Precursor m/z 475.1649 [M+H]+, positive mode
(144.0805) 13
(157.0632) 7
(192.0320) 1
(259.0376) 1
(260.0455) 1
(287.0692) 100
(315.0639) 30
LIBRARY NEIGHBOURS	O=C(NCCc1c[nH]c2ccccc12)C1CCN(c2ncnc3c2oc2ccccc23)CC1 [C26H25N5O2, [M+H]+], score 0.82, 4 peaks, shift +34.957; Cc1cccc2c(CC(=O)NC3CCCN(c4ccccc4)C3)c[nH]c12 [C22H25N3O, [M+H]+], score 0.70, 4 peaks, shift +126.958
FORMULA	C25H23ClN6O2
FRAGMENTS	315.0639 C15H12ClN4O2+, 287.0692 C14H12ClN4O+, 144.0805 C10H10N+
NAME	4-[7-(4-CHLOROPHENYL)-8-OXO-7H,8H-[1,2,4]TRIAZOLO[4,3-A]PYRAZIN-3-YL]-N-[2-(1H-INDOL-3-YL)ETHYL]BUTANAMIDE
SMILES	O=C(CCCc1nnc2c(=O)n(-c3ccc(Cl)cc3)ccn12)NCCc1c[nH]c2ccccc12
INSTRUMENT	Orbitrap ID-X
COLLISION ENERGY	60% (normalized)
